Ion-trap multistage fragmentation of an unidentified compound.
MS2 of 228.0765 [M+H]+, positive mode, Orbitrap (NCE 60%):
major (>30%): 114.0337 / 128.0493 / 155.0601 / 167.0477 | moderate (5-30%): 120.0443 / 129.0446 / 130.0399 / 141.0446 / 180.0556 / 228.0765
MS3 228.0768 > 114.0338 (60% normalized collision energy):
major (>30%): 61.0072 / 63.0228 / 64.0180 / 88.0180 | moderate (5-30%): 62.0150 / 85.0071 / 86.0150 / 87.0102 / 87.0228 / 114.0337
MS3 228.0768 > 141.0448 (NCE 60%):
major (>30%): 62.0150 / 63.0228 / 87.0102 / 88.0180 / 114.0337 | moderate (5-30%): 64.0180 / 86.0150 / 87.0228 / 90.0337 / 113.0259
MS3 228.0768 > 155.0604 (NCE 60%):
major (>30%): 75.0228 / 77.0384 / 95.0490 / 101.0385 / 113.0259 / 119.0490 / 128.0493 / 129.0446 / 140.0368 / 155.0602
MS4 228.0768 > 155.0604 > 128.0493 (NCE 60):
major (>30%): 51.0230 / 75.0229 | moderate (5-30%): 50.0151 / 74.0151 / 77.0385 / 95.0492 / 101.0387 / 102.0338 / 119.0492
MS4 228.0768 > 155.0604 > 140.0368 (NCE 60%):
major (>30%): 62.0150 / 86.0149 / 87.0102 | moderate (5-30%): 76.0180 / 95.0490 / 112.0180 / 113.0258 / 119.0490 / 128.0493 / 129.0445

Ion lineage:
C12H10N3O2+ -(C3H5NO2)-> C9H5N2+
C12H10N3O2+ -(C2H3NO2)-> C10H7N2+ -(CHN)-> C9H6N+
C12H10N3O2+ -(C2H3NO2)-> C10H7N2+ -(CH3)-> C9H4N2+
{"formula": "C12H9N3O2", "smiles": "Cc1cc(C(=O)O)nn1-c1cccc(C#N)c1", "name": "1-(3-cyanophenyl)-5-methyl-1H-pyrazole-3-carboxylic acid"}
